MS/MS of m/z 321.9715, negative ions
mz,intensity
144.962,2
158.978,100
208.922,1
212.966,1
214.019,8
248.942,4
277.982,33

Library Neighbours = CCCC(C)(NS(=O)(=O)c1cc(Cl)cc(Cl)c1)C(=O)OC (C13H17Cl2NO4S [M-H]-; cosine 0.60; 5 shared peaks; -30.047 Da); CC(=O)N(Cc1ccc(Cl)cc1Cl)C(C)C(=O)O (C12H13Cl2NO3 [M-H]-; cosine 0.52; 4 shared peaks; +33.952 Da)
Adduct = [M-H]-
Formula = C11H11Cl2NO4S
Precursor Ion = C11H10Cl2NO4S-
Fragments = 277.982 C10H10Cl2NO2S-
Smiles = O=C(O)CC1(NS(=O)(=O)c2ccc(Cl)c(Cl)c2)CC1
Instrument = Bruker timsTOF Pro 2
Collision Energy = 20/40/60 eV combined
Ccs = 245.5
